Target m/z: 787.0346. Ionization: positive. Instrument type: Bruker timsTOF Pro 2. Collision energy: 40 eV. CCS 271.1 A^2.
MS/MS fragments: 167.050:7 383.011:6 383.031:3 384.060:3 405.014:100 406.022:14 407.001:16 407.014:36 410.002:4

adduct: [2M+Na]+
formula: C16H15ClN2O3S2
smiles: N#Cc1cc(Cl)ccc1S(=O)(=O)N1CC(CO)C(c2ccsc2)C1
